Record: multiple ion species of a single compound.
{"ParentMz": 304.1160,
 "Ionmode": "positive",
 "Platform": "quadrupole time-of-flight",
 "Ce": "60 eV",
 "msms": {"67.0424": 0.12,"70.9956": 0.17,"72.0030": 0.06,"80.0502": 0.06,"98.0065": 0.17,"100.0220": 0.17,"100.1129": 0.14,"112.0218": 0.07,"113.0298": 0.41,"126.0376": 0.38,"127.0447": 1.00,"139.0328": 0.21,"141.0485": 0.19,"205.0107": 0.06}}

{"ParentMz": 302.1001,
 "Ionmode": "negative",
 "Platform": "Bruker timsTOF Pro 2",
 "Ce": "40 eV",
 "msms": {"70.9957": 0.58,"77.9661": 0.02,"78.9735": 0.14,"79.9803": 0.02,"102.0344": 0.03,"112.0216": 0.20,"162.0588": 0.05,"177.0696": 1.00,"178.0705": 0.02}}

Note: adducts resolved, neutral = 303.1087 from 304.1160 as [M+H]+, 303.1074 from 302.1001 as [M-H]-.
formula	C12H21N3O2S2
fragments	from the [M-H]- precursor, 177.0696 C6H13N2O2S-, 162.0588 C6H12NO2S-, 112.0216 C5H6NS-, 78.9735 HNO2S-
smiles	Cc1nc(C)c(CNS(=O)(=O)N2CCC(C)CC2)s1
